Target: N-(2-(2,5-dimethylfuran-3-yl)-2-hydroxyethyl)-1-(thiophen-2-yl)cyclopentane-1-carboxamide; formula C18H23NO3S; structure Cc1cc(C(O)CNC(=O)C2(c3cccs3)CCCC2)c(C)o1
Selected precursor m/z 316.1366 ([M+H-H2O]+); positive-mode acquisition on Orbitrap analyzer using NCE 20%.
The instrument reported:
Product m/z | rel_int | assignment
---: | ---: | ---:
151.0572 | 100 | C9H11S+
316.1367 | 19 | C18H22NO2S+
138.0910 | 13 | C8H12NO+
206.0633 | 10 | C11H12NOS+
121.0644 | 5 | C8H9O+
274.1263 | 3 | C16H20NOS+
